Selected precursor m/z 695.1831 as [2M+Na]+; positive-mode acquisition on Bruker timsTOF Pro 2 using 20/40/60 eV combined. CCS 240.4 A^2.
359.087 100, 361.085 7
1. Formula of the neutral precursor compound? C16H20N2O2S2
2. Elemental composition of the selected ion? C32H40N4NaO4S4+
